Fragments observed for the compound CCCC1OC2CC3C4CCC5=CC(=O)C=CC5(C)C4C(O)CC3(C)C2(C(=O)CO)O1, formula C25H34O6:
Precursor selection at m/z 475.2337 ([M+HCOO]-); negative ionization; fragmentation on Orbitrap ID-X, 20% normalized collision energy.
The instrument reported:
|idx|Peak m/z|rel. int.|Annotation|
|-----|-----|-----|-----|
|1|44.998|1.00|CHO2-|
|2|339.159|0.17|C21H23O4-|
|3|357.169|0.38|C21H25O5-|
|4|475.233|0.16||
